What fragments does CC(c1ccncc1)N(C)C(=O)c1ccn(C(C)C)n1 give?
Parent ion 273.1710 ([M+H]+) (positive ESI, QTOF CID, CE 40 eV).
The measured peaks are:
137.0714 / 21
136.1000 / 30
135.0922 / 7
121.0766 / 100
107.0732 / 8
106.0658 / 15
95.0246 / 40
80.0502 / 12
Ion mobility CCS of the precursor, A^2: 171.5
